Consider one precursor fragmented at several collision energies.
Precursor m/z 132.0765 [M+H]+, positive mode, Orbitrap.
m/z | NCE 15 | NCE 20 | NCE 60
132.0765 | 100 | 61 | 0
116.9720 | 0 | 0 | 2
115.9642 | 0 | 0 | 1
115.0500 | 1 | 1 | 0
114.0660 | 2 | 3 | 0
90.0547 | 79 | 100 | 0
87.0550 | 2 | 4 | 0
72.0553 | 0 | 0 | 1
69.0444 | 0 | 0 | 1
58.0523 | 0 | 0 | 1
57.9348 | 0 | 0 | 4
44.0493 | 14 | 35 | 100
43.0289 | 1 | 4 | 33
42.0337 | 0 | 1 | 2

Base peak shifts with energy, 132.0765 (C4H10N3O2+) first, then 44.0493 (C2H6N+) at the top of the ramp.
Main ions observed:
90.0547 C3H8NO2+; 44.0493 C2H6N+; 43.0289 CH3N2+
Formula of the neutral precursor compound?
C4H9N3O2
Which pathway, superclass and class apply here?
Amino acids and Peptides > Small peptides > Aminoacids
Propose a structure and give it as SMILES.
CN(CC(=O)O)C(=N)N
Name:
creatine
Occurrence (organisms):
Homo sapiens, Mus musculus
